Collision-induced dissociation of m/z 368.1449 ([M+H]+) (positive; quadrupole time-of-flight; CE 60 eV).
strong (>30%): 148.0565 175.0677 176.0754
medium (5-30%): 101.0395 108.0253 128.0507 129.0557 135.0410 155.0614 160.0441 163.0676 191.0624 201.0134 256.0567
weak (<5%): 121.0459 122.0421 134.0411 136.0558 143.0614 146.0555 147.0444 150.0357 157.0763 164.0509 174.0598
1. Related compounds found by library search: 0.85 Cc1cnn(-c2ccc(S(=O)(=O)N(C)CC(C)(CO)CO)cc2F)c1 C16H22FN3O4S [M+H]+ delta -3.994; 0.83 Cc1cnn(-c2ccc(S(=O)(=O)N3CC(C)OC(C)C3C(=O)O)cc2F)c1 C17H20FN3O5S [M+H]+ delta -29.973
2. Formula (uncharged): C17H22FN3O3S
3. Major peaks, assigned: 256.0567 C10H11FN3O2S+; 176.0754 C7H14NO2S+; 175.0677 C10H8FN2+; 163.0676 C9H8FN2+
4. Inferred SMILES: Cc1cnn(-c2ccc(S(=O)(=O)NC3CCOC(C)(C)C3)cc2F)c1
5. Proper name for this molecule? N-(2,2-dimethyloxan-4-yl)-3-fluoro-4-(4-methyl-1H-pyrazol-1-yl)benzene-1-sulfonamide
